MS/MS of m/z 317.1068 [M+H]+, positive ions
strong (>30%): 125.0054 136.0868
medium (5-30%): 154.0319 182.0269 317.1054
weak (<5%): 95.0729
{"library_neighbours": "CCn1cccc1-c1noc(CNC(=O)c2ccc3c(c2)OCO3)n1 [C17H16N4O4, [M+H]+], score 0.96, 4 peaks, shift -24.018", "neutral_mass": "316.0994", "formula": "C15H16N4O2S", "precursor_ion": "C15H17N4O2S+", "smiles": "CCn1cccc1-c1noc(CNC(=O)c2sccc2C)n1", "instrument": "Orbitrap ID-X", "collision_energy": "NCE 20%"}
